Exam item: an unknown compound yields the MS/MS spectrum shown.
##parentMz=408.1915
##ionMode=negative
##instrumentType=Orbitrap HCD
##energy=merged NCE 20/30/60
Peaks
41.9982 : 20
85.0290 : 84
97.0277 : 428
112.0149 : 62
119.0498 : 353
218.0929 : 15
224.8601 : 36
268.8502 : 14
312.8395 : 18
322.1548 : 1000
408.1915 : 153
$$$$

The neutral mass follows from [M-H]- as 408.1915 + 1.0073 = 409.1988 Da.
Mass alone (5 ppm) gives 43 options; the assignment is C23H27N3O4, error -3.4 ppm, RDBE 12.
Annotated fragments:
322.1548 C19H20N3O2-, loss of C4H6O2
119.0498 C8H7O-, loss of C15H19N3O3
97.0277 C3H3N3O-, loss of C20H23O3
85.0290 C4H5O2-, loss of C19H21N3O2
Annotated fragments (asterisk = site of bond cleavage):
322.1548 *Oc1ccc(CCCc2nn(Cc3ccc(C)cc3)c(=O)[nH]2)cc1
119.0498 *CCc1ccc(O*)cc1
85.0290 *C(C)(C)C(=O)O
Annotation: Cc1ccc(Cn2nc(CCCc3ccc(OC(C)(C)C(=O)O)cc3)[nH]c2=O)cc1, C23H27N3O4
Chemical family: Phenoxyacetic acid derivatives
